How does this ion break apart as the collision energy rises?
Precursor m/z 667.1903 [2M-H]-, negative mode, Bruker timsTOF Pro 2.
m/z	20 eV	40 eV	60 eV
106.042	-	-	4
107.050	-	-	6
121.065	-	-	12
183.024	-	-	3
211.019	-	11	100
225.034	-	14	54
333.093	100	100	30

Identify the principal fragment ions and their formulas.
121.065 C8H9O-
State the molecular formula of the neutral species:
C16H18N2O4S
2D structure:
COc1cccc(CC(=O)NCc2cccc(S(N)(=O)=O)c2)c1
